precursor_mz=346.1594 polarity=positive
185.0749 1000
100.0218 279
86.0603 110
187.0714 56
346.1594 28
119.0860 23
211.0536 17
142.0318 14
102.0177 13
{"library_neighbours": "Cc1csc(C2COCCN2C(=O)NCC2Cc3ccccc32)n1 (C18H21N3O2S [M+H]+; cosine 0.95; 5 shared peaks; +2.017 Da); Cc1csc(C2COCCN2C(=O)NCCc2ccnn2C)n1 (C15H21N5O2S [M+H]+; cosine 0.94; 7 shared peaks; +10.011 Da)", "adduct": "[M+H]+", "candidate_formulas": "C10H25ClFN7OS (+2.1 ppm), C18H23N3O2S (+3.0 ppm), C12H23ClF3N5O (-6.4 ppm), C15H19N7O3 (-8.2 ppm); 58 CHNOPSFCl formulas within 10 ppm", "formula": "C18H23N3O2S", "fragments": "185.0749 C8H13N2OS+, 100.0218 C4H6NS+, 86.0603 C4H8NO+", "smiles": "CCc1ccccc1CNC(=O)N1CCOCC1c1nc(C)cs1", "instrument": "Bruker timsTOF Pro 2", "collision_energy": "20 eV", "ccs": "180.4"}
